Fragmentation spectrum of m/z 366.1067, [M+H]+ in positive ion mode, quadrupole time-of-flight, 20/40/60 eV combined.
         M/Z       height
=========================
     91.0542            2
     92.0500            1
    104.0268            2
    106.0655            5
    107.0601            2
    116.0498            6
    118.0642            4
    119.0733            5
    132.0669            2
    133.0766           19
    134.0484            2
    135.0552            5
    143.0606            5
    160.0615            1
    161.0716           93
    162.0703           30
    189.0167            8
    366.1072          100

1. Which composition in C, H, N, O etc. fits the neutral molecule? C17H14F3N3O3
2. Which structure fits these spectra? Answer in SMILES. CC(NC(=O)c1ccc(OC(F)(F)F)cc1)c1ccc2[nH]c(=O)[nH]c2c1
3. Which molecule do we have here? N-[1-(2-oxo-2,3-dihydro-1H-1,3-benzodiazol-5-yl)ethyl]-4-(trifluoromethoxy)benzamide
